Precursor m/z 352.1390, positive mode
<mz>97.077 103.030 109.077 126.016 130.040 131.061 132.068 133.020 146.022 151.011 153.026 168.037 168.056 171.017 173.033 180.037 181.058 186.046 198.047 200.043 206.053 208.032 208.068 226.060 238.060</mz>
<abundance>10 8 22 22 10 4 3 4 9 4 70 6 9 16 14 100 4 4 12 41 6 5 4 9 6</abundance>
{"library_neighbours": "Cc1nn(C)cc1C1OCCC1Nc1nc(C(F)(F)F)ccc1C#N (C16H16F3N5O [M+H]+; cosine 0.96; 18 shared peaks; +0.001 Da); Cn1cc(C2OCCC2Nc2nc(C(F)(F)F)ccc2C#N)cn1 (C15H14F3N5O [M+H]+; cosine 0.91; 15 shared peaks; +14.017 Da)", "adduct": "[M+H]+", "formula": "C16H16F3N5O", "fragments": "200.043 C8H5F3N3+; 180.037 C8H4F2N3+; 173.033 C7H4F3N2+; 171.017 C7H2F3N2+; 153.026 C7H3F2N2+; 146.022 C6H3F3N+; 130.040 C7H4N3+; 97.077 C5H9N2+", "smiles": "Cc1c(C2OCCC2Nc2nc(C(F)(F)F)ccc2C#N)cnn1C", "instrument": "Bruker timsTOF Pro 2", "collision_energy": "60 eV", "ccs": "176.4"}
